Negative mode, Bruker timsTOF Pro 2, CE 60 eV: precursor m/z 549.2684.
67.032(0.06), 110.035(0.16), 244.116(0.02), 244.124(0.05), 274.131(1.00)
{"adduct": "[2M-H]-", "formula": "C13H17N5O2", "fragments": "274.131 C13H16N5O2-, 110.035 C4H4N3O-", "smiles": "n1(C)nccc1C1OCCC1CNC(=O)c1cc[nH]n1"}
